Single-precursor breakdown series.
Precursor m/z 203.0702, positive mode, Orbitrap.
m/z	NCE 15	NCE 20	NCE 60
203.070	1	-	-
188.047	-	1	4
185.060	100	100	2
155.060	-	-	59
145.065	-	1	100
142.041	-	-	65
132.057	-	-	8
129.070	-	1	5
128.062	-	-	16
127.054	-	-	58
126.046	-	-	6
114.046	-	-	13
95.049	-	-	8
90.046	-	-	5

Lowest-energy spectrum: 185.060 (C12H9O2+) on top. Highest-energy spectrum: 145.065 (C10H9O+) on top.
Adduct: [M+H]+
Fragments: 185.060 C12H9O2+, 145.065 C10H9O+, 142.041 C10H6O+, 128.062 C10H8+, 127.054 C10H7+, 114.046 C9H6+
Formula: C12H10O3
Name: 3-Methoxy-2-naphthoic acid
Smiles: COc1cc2ccccc2cc1C(=O)O
